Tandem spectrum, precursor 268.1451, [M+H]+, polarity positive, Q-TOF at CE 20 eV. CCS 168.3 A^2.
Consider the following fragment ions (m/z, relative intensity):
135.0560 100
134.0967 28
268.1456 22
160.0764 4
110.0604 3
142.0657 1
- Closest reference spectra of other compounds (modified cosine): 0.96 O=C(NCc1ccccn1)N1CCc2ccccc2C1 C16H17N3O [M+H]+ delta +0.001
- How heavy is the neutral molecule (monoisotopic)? 267.1372
- Formula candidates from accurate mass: C16H17N3O (+2.5 ppm), C14H22NO2P (-3.7 ppm), C12H23ClFNO2 (-8.7 ppm); 11 CHNOPSFCl formulas within 10 ppm
- Which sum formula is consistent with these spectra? C16H17N3O
- Propose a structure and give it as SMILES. C1CN(C(=O)Nc2ccncc2C)Cc2ccccc21
